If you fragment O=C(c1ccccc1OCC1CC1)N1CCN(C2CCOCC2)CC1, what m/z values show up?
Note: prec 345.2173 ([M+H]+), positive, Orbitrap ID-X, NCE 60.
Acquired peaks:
121.0280 100 C7H5O2+
171.1491 38 C9H19N2O+
55.0539 37 C4H7+
99.0913 21 C5H11N2+
87.0913 20 C4H11N2+
91.0538 14 C7H7+
133.0281 8 C8H5O2+
67.0538 7 C5H7+
65.0383 5 C5H5+
70.0647 3 C4H8N+
57.0696 3 C4H9+
147.0801 3 C10H11O+
107.0487 3 C7H7O+
119.0852 3 C9H11+
105.0331 3 C7H5O+
43.0176 3 C2H3O+
